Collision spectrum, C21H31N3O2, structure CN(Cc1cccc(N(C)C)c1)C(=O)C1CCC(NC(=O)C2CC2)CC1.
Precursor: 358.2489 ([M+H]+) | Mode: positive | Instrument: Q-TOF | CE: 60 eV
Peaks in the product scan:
# ABUNDANT [> 30 %]
91.0543 [C7H7+] / 134.0968 [C9H12N+]
# LESS ABUNDANT [5–30 %]
77.0384 [C6H5+] / 79.0540 [C6H7+] / 93.0698 [C7H9+] / 94.0652 [C6H8N+] / 105.0702 [C8H9+] / 118.0653 [C8H8N+] / 119.0731 [C8H9N+] / 133.0885 [C9H11N+]
# LOW ABUNDANCE [≤ 5 %]
81.0697 [C6H9+] / 106.0650 [C7H8N+] / 132.0812 [C9H10N+] / 149.1076 [C9H13N2+]
Collision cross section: 184.5
